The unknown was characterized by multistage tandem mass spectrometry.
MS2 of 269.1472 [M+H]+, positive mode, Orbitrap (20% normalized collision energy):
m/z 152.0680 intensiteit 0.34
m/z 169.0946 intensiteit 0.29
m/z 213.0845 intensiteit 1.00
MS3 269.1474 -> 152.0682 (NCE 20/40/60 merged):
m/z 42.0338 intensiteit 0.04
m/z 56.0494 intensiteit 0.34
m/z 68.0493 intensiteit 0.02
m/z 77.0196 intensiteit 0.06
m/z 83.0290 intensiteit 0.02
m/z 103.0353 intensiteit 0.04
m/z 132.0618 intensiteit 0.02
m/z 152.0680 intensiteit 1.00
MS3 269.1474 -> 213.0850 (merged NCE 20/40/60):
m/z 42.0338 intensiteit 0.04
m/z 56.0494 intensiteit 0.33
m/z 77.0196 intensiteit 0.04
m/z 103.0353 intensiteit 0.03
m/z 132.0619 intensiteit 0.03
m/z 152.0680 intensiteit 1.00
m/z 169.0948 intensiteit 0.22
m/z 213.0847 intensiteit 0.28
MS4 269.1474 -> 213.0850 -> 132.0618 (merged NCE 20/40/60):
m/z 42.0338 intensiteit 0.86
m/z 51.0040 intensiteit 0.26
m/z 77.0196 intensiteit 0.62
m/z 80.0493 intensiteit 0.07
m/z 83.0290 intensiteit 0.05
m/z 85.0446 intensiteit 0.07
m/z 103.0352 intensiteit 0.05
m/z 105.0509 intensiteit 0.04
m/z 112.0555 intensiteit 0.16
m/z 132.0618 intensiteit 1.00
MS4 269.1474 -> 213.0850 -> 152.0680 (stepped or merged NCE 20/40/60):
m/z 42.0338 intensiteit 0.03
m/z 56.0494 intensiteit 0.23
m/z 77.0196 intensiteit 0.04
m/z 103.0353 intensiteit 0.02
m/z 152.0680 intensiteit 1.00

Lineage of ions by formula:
C11H20F3N2O2+ -(C5H11NO2)-> C6H9F3N+
C11H20F3N2O2+ -(C4H8)-> C7H12F3N2O2+ -(CH4FNO2)-> C6H8F2N+
C11H20F3N2O2+ -(C4H8)-> C7H12F3N2O2+ -(CH3NO2)-> C6H9F3N+
Question: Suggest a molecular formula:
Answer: C11H19F3N2O2
Question: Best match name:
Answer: cis-3-(Boc-amino)-5-(trifluormethyl)piperidine
Question: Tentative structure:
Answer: CC(C)(C)OC(=O)NC1CNCC(C(F)(F)F)C1
